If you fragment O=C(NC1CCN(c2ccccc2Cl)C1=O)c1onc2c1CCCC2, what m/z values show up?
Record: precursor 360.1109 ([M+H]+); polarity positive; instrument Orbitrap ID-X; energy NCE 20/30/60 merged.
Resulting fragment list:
HIGH (above 30% of base peak): m/z 140.026 [C7H7ClN+],194.037 [C10H9ClNO+],360.110 [C18H19ClN3O3+]
MID (5-30%): m/z 80.013 [C4H2NO+],130.065 [C9H8N+],131.073 [C9H9N+],138.010 [C7H5ClN+],166.042 [C9H9ClN+],342.100 [C18H17ClN3O2+]
LOW (below 5%): m/z 67.054,94.065 [C6H8N+],95.049,140.071,150.055 [C8H8NO2+]
